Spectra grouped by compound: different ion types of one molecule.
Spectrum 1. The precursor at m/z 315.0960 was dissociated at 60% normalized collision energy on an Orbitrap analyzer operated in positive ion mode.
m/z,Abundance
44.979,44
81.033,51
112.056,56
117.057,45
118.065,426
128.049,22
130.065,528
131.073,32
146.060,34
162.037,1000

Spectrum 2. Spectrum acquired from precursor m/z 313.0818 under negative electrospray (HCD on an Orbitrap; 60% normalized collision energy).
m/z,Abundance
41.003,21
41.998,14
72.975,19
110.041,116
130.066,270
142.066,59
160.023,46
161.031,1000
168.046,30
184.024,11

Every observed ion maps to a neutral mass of 314.0887 from 315.0960 as [M+H]+; 314.0891 from 313.0818 as [M-H]-.
formula	C17H15FN2OS
fragments	from the [M+H]+ precursor, 162.037 C9H8NS+; 130.065 C9H8N+; 118.065 C8H8N+; 117.057 C8H7N+; 112.056 C6H7FN+
smiles	Cc1[nH]c2ccccc2c1SCC(=O)Nc1ccc(F)cc1
